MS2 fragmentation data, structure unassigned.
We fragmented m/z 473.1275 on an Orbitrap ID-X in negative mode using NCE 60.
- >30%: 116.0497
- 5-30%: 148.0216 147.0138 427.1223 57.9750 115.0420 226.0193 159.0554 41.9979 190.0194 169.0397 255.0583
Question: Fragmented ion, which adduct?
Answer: [M+HCOO]-
Question: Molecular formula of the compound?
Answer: C24H20N4O2S
Question: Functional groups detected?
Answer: amide; lactam; benzene ring; pyridine; indole
Question: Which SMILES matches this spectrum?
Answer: CCN1C(=O)c2cccnc2Sc2cc(CNC(=O)c3cccc4[nH]ccc34)ccc21
Question: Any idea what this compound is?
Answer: N-[(6-ETHYL-5-OXO-5,6-DIHYDROPYRIDO[2,3-B][1,5]BENZOTHIAZEPIN-9-YL)METHYL]-1H-INDOLE-4-CARBOXAMIDE
